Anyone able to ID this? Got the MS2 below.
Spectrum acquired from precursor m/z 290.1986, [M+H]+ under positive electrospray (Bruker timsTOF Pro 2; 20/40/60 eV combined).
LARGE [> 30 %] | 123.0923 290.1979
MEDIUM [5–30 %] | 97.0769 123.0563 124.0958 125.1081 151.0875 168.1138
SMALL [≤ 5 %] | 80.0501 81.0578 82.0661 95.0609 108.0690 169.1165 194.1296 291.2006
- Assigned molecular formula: C15H23N5O
- Propose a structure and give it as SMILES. n1cc(C(C)NC(=O)c2c(C)nn(CC)c2C)c(C)n1C
